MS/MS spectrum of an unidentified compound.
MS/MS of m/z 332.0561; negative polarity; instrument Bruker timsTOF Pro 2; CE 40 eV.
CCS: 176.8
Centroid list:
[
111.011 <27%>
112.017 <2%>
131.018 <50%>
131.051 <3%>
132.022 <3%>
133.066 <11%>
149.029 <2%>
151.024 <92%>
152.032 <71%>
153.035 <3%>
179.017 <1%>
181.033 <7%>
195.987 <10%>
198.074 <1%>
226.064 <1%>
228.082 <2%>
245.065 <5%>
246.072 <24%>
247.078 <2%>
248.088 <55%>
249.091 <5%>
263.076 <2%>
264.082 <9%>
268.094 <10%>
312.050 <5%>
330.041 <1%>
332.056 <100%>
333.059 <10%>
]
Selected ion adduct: [M-H]-. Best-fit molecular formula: C17H13F2NO2S. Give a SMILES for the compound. C#Cc1cc(F)c(NS(=O)(=O)c2ccc3c(c2)CCC3)c(F)c1. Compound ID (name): N-(4-ethynyl-2,6-difluorophenyl)-2,3-dihydro-1H-indene-5-sulfonamide.
